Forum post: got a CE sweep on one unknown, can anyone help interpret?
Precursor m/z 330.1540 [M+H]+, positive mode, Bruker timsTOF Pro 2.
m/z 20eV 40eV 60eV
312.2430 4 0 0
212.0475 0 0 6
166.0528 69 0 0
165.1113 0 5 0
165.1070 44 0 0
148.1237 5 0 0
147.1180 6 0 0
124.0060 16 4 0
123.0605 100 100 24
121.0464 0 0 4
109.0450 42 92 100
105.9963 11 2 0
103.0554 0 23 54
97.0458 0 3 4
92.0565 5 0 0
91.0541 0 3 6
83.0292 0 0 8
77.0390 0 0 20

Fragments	166.0528 C5H12NO3S+; 165.1070 C11H14F+; 124.0060 C2H6NO3S+; 109.0450 C7H6F+; 105.9963 C2H4NO2S+; 77.0390 C6H5+
Formula	C16H24FNO3S
Smiles	C(C)(C)S(=O)(=O)CC(=O)NC(c1cccc(F)c1)C(C)(C)C
Name	N-[1-(3-fluorophenyl)-2,2-dimethylpropyl]-2-(propane-2-sulfonyl)acetamide
